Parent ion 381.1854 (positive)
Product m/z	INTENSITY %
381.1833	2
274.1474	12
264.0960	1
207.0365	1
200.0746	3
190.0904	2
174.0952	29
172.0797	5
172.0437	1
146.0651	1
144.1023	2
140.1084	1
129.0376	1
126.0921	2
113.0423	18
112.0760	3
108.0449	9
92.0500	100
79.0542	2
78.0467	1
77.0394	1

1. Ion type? [M+H]+
2. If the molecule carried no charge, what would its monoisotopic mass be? 380.1770
3. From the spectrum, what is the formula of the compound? C19H28N2O4S
4. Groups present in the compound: amide; alcohol; benzene ring; morpholine
5. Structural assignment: CC(C)C(O)C(=O)N1CCOC2(CCS(=O)(=Nc3ccccc3)CC2)C1
6. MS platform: Bruker timsTOF Pro 2
7. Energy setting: 40 eV
8. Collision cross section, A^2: 193.0
